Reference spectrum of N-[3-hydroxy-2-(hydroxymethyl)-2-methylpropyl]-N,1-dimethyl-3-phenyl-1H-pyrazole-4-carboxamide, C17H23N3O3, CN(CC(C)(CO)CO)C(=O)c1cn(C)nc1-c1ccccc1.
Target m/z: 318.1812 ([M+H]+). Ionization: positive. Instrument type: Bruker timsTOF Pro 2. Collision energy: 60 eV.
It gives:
* 77.039 0.32 = C6H5+
* 89.039 0.17
* 103.054 0.11
* 116.050 0.75
* 127.054 0.07
* 128.058 0.30
* 130.030 0.18
* 130.066 0.21
* 140.050 0.05 = C10H6N+
* 142.053 0.55 = C9H6N2+
* 144.045 0.51
* 156.068 0.07 = C10H8N2+
* 157.077 0.06 = C10H9N2+
* 158.060 0.07
* 170.047 0.06 = C10H6N2O+
* 185.071 1.00 = C11H9N2O+
